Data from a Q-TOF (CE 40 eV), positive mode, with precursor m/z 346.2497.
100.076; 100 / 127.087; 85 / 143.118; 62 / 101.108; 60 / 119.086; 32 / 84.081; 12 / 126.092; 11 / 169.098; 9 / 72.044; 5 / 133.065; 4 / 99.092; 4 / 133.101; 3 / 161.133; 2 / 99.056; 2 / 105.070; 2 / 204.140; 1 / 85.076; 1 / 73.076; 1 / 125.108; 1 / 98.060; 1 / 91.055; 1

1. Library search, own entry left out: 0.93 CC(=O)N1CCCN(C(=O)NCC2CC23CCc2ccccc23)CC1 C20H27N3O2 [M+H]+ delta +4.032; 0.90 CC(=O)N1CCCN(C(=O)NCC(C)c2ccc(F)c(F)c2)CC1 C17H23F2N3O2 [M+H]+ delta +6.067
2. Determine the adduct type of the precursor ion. [M+H]+
3. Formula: C20H31N3O2
4. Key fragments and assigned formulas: 143.118 C7H15N2O+, 127.087 C6H11N2O+, 100.076 C5H10NO+
5. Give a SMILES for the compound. CC(=O)N1CCCN(C(=O)NCC(C)(C)c2ccc(C)cc2C)CC1
